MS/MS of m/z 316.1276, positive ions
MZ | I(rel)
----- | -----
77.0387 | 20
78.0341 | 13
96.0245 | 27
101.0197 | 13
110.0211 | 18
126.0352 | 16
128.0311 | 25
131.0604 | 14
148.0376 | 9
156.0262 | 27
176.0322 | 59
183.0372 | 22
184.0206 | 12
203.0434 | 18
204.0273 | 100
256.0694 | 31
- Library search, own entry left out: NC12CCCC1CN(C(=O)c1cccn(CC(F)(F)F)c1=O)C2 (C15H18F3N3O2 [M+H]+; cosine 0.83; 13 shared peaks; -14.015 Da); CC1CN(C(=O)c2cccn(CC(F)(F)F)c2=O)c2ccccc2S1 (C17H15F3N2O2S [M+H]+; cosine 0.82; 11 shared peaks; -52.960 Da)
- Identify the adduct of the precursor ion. [M+H]+
- Which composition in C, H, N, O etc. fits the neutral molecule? C14H16F3N3O2
- Label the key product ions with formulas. 256.0694 C11H9F3N3O+, 204.0273 C8H5F3NO2+, 203.0434 C8H6F3N2O+, 176.0322 C7H5F3NO+, 131.0604 C8H7N2+, 128.0311 C6H4F2N+, 78.0341 C5H4N+, 77.0387 C6H5+
- SMILES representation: N1(C(=O)c2cccn(CC(F)(F)F)c2=O)CC2CCC2(N)C1
- Instrument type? Bruker timsTOF Pro 2
- Collision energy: 60 eV
- CCS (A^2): 165.4
